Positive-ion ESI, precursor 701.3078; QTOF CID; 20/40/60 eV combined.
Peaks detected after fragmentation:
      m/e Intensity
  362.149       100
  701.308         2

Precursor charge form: [2M+Na]+. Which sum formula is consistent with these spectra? C19H21N3O3. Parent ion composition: C38H42N6NaO6+.
